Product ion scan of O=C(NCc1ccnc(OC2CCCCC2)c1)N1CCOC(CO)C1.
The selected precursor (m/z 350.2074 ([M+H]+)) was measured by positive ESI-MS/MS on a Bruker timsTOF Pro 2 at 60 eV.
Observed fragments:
major: 133.040 [C7H5N2O+] / 151.051 [C7H7N2O2+]. moderate: 74.060 [C3H8NO+] / 80.050 [C5H6N+] / 90.034 [C6H4N+] / 100.076 [C5H10NO+] / 105.045 [C6H5N2+] / 108.045 [C6H6NO+] / 109.053 [C6H7NO+] / 118.086 [C5H12NO2+] / 123.056 [C6H7N2O+]. minor: 82.065 [C5H8N+] / 88.076 [C4H10NO+] / 96.045 [C5H6NO+] / 125.071 [C6H9N2O+].
